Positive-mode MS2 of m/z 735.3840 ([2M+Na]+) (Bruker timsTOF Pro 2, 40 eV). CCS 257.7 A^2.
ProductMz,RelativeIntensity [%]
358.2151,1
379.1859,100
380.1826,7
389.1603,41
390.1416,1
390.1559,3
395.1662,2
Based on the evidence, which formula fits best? C18H24N6O2.
